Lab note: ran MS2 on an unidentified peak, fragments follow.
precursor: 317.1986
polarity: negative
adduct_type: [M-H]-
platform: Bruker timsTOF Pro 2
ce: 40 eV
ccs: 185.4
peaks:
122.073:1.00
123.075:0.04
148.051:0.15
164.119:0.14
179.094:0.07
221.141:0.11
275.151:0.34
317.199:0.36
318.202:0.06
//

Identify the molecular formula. C17H26N4O2. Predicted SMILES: C1Cc2nn(C(C)C)c(NC(=O)CN3CCCCCC3=O)c2C1.
